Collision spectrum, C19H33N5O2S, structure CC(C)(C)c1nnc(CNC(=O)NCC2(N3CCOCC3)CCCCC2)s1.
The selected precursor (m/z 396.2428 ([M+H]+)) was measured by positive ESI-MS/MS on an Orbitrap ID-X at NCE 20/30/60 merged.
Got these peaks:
<productMz>88.0754 91.0538 93.0695 95.0852 112.1118 119.0851 127.0572 143.0634 155.0632 172.0901 198.0694 207.1239 225.1598 250.1660 309.1746 396.2423</productMz>
<h>17.5 3.8 12.6 9.0 5.6 3.6 9.7 84.8 2.5 100.0 9.3 4.5 19.7 3.9 13.1 22.3</h>
<ann>"C4H10NO+" "C7H7+" "C7H9+" "C7H11+" "C7H14N+" "C9H11+" "" "C6H11N2S+" "C7H11N2S+" "C7H14N3S+" "C8H12N3OS+" "" "C12H21N2O2+" "" "C15H25N4OS+" "C19H34N5O2S+"</ann>
